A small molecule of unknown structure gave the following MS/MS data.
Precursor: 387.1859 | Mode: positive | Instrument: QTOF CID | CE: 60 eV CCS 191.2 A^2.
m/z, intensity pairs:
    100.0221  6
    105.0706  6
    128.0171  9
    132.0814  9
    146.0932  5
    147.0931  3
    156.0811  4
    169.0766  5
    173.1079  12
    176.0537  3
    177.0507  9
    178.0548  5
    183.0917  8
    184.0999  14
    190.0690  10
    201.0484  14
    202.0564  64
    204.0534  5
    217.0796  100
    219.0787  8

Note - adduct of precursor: [M+H]+. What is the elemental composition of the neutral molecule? C20H26N4O2S. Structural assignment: CC(=O)N(c1ccc(C)c(C)c1)c1nc(CN2CCCC(C(N)=O)C2)cs1.
